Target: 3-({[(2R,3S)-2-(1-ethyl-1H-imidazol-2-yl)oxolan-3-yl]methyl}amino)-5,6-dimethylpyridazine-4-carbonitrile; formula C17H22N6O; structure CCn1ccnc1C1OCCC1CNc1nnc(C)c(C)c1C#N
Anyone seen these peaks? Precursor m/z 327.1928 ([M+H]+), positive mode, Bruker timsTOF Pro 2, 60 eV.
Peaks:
strong (>30%): 121.076 [C7H9N2+] 137.108 [C8H13N2+] 161.082 [C8H9N4+]
medium (5-30%): 82.053 [C4H6N2+] 106.053 [C6H6N2+] 109.076 [C6H9N2+] 119.061 [C7H7N2+] 134.075 135.092 [C8H11N2+] 136.099 [C8H12N2+] 149.108 [C9H13N2+]
Ion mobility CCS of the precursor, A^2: 179.7
